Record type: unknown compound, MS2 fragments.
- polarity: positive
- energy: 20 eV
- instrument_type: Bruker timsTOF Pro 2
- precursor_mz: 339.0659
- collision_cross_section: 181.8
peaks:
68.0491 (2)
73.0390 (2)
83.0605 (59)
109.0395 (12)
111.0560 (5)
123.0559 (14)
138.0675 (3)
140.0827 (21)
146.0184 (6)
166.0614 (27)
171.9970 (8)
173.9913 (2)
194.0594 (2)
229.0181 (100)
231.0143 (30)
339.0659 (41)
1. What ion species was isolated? [M+H]+
2. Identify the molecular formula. C14H12ClFN4O3
3. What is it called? N'-(4-chloro-2-fluorophenyl)-N-[(3-cyclopropyl-1,2,4-oxadiazol-5-yl)methyl]ethanediamide
4. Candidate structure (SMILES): O=C(NCc1nc(C2CC2)no1)C(=O)Nc1ccc(Cl)cc1F
